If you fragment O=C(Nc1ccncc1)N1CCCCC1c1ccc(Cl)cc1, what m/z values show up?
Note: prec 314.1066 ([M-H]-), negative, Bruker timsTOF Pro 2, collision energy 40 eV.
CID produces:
strong (>30%): 111.0011 [C6H4Cl-]
medium (5-30%): 78.0350 [C5H4N-] 93.0455 [C5H5N2-] 119.0257 [C6H3N2O-] 192.0581 [C11H11ClN-]
weak (<5%): 151.9899 159.0918
